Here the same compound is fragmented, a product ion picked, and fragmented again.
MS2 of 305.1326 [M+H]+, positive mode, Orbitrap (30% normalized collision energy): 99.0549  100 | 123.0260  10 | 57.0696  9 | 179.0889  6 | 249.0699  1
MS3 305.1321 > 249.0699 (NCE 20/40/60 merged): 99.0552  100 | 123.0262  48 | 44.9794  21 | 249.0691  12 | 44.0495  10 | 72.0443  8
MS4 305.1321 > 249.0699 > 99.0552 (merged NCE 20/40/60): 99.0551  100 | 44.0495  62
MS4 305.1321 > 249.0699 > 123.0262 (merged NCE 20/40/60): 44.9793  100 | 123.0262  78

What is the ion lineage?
C16H21N2O2S+ -(C4H8)-> C12H13N2O2S+ -(C8H6OS)-> C4H7N2O+
C16H21N2O2S+ -(C4H8)-> C12H13N2O2S+ -(C5H6N2O2)-> C7H7S+
Which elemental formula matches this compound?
C16H20N2O2S
Give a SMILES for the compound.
O=C(CSc1ccc(C(C)(C)C)cc1)Nc1cc(C)on1
Any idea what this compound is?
2-[(4-tert-butylphenyl)sulfanyl]-N-(5-methyl-3-isoxazolyl)acetamide
